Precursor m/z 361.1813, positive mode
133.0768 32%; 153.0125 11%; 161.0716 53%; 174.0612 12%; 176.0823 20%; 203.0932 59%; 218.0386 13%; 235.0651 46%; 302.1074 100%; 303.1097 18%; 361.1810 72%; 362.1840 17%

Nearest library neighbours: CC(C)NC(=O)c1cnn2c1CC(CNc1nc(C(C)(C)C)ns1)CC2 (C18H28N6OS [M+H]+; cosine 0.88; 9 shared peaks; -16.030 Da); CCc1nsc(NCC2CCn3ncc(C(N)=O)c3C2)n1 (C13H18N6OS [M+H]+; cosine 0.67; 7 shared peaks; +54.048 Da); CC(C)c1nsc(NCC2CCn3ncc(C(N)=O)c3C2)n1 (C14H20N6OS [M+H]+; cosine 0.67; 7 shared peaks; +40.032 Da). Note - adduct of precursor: [M+H]+. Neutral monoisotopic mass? 360.1732. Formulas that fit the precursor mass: C16H28F4O2S (-1.6 ppm), C12H19F3N10 (-1.7 ppm), C17H24N6OS (+2.2 ppm), C12H29ClN4O6 (-9.8 ppm); 62 CHNOPSFCl formulas within 10 ppm. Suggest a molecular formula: C17H24N6OS. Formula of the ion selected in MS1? C17H25N6OS+. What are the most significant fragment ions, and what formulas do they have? 302.1074 C14H16N5OS+, 176.0823 C9H10N3O+, 161.0716 C9H9N2O+, 133.0768 C8H9N2+. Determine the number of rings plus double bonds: 9. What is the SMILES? CC(C)NC(=O)c1cnn2c1CC(CNc1nc(C3CC3)ns1)CC2. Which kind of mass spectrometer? Bruker timsTOF Pro 2. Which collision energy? stepped 20/40/60 eV. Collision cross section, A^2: 186.5.
